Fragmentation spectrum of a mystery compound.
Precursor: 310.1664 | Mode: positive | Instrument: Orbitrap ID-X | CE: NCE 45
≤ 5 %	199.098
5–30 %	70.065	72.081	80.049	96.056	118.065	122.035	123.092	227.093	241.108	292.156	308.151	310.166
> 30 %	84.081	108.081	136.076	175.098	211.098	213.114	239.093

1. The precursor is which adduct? [M+H]+
2. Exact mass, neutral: 309.1590
3. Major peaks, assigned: 292.156 C17H18N5+, 241.108 C13H13N4O+, 239.093 C13H11N4O+, 213.114 C12H13N4+, 211.098 C12H11N4+, 84.081 C5H10N+, 72.081 C4H10N+, 70.065 C4H8N+
4. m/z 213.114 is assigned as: C12H13N4+
5. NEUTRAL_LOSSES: H2O (water) to 292.156, C4H9N (pyrrolidine) to 239.093
6. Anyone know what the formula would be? C17H19N5O
7. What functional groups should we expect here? tertiary amine, benzene ring, pyrrolidine, pyrimidine
8. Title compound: 2-(3-METHYLPHENYL)-5-[(PYRROLIDIN-1-YL)METHYL]-4H,7H-[1,2,4]TRIAZOLO[1,5-A]PYRIMIDIN-7-ONE
9. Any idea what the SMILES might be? O=c1cc(CN2CCCC2)nc2nc(-c3cccc(C)c3)[nH]n12
